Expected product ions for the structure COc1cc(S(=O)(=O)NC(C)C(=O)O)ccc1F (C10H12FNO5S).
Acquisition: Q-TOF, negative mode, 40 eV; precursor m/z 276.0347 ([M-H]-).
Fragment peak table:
tall (over 30%): [110.0177 [C6H3FO-] 125.0284 125.0409 [C7H6FO-] 204.0137 [C7H7FNO3S-]]
short (up to 5%): [79.9812 [H2NO2S-] 89.0039 90.0119 126.0121]
Collision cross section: 152.6
